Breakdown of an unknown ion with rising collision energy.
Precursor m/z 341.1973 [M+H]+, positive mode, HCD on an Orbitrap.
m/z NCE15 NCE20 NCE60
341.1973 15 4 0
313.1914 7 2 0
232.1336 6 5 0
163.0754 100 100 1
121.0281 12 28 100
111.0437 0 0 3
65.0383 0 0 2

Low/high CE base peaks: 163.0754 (C10H11O2+) / 121.0281 (C7H5O2+).
FRAGMENTS: 163.0754 C10H11O2+, 121.0281 C7H5O2+
FORMULA: C19H24N4O2
SMILES: CC(C)Oc1ccc(C(=O)N2CCC(n3cc(C4CC4)nn3)C2)cc1
